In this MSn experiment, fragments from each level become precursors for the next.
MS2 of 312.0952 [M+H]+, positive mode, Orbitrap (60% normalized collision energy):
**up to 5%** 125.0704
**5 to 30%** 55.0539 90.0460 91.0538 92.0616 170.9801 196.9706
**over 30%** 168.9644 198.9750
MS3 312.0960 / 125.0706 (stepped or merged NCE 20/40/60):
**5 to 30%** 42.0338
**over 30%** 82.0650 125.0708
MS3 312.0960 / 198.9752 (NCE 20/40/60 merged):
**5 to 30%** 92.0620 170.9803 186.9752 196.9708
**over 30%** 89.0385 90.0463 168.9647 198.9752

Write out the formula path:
C15H23BrNO+, minus C7H15N gives C8H8BrO+
- What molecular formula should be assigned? C15H22BrNO
- Best-matching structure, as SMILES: COc1ccc(Br)cc1CNC1CCCCC1C
